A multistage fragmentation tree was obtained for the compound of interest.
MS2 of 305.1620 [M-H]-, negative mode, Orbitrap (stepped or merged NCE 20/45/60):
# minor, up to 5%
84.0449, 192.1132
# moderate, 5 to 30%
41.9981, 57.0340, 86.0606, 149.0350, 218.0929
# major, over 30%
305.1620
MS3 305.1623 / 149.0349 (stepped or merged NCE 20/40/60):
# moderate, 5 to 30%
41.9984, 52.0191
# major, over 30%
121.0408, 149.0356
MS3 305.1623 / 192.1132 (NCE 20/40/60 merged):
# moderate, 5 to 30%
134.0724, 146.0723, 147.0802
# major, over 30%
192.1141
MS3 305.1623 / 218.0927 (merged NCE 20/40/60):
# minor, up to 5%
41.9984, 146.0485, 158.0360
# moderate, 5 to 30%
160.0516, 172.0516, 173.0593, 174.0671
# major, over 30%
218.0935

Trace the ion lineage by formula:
C15H21N4O3-, minus C5H7NO2 gives C10H14N3O-
C15H21N4O3-, minus C4H9NO gives C11H12N3O2-
formula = C15H22N4O3
smiles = Cc1nc(N2CCOCC2)ccc1NC(=O)N1CC(CO)C1
